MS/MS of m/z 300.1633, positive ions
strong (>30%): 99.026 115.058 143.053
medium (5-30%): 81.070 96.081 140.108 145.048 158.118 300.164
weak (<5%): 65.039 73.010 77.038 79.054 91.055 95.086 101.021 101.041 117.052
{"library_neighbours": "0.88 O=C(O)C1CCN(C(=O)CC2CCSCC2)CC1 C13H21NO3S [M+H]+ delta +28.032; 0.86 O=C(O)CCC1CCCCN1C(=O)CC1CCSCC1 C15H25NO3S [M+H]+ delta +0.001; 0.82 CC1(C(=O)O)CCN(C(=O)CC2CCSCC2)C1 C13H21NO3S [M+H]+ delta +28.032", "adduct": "[M+H]+", "formula": "C15H25NO3S", "fragments": "158.118 C8H16NO2+; 143.053 C7H11OS+; 115.058 C6H11S+; 99.026 C5H7S+; 96.081 C6H10N+", "groups": "carboxylic acid; amide; thioether; piperidine", "smiles": "O=C(O)CCC1CCCN(C(=O)CC2CCSCC2)C1", "instrument": "Bruker timsTOF Pro 2", "collision_energy": "stepped 20/40/60 eV", "ccs": "170.3"}
